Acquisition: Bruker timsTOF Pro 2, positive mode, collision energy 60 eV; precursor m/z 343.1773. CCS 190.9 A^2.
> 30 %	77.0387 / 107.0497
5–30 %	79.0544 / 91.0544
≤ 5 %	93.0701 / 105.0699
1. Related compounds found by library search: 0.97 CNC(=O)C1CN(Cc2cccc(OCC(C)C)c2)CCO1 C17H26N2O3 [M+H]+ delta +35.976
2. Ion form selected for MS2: [M+H]+
3. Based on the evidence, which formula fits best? C18H22N4O3
4. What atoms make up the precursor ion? C18H23N4O3+
5. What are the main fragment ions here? 107.0497 C7H7O+; 79.0544 C6H7+; 77.0387 C6H5+
6. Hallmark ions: 91.0544 = benzyl/tropylium, 77.0387 = phenyl
7. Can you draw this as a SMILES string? CC(C)COc1cccc(Cn2cnc3c2c(=O)n(C)c(=O)n3C)c1
